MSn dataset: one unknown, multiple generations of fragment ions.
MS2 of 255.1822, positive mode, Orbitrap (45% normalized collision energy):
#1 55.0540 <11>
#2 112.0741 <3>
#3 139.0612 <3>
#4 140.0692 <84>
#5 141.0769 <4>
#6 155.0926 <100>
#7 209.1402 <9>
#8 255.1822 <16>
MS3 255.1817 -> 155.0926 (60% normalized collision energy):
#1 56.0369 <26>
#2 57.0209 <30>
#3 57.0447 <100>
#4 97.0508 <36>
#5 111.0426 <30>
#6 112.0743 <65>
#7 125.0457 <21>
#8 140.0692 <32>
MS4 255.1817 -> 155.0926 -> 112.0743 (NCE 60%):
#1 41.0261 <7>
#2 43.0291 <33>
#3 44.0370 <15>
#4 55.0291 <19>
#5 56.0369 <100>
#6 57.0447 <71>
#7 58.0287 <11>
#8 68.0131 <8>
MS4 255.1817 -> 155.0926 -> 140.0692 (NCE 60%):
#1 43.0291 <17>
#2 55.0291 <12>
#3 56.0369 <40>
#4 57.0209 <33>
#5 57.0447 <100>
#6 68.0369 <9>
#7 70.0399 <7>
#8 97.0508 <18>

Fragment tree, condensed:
C12H23N4O2+ -(C6H12O)-> C6H11N4O+ -(C2H3O)-> C4H8N4+
C12H23N4O2+ -(C6H12O)-> C6H11N4O+ -(CH3)-> C5H8N4O+
1. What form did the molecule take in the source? [M+H]+
2. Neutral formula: C12H22N4O2
3. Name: Interferon receptor agonist
4. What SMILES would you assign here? COc1cnc(NC)nc1NC(CO)CCCC
